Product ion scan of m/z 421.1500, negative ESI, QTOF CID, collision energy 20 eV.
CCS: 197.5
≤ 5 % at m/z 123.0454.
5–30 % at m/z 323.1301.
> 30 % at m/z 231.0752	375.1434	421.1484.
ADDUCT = [M+HCOO]-
FORMULA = C19H19F3N4O
PRECURSOR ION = C20H20F3N4O3-
FRAGMENTS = 375.1434 C19H18F3N4O-, 323.1301 C18H16FN4O-, 231.0752 C10H10F3N2O-
RDBE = 11
SMILES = CC(NC(=O)NCCc1cn2ccccc2n1)c1cccc(C(F)(F)F)c1
